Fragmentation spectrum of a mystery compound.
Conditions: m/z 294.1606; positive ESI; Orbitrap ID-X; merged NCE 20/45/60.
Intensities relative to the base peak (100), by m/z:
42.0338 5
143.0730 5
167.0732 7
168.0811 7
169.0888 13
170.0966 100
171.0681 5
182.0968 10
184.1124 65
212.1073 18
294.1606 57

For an [M+H]+ ion, the uncharged species has mass 294.1606 - 1.0073 = 293.1533 Da.
Q: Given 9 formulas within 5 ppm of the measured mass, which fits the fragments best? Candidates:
C10H21ClFN7 +0.8 ppm, 84%
C18H19N3O +1.7 ppm, 100%
C15H20FN3O2 -2.2 ppm, 82%
C8H17F2N9O +3.1 ppm, 97%
C8H20FN9S -4.5 ppm, 87%
Fragment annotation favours C18H19N3O, with a +1.7 ppm error and RDBE of 11.
Diagnostic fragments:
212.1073 C14H14NO+, loss of C4H6N2
184.1124 C13H14N+, loss of C5H6N2O
182.0968 C13H12N+, loss of C5H8N2O
170.0966 C12H12N+, loss of C6H8N2O
169.0888 C12H11N+, loss of C6H9N2O
168.0811 C12H10N+, loss of C6H10N2O
167.0732 C12H9N+, loss of C6H11N2O
Fragmentation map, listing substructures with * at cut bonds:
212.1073 *CC1CCc2c(c3ccccc3n2C)C1=O
Classification: Carbazoles
Name: ondansetron; Formula: C18H19N3O; SMILES: Cc1nccn1CC1CCc2c(c3ccccc3n2C)C1=O
